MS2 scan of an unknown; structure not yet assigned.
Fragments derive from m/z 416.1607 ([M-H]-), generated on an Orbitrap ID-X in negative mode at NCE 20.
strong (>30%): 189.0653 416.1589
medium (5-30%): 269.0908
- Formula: C24H23N3O4
- Which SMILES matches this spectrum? COc1ccc2cc(C(=O)NC(Cc3ccccc3)C(=O)NCc3ccco3)[nH]c2c1
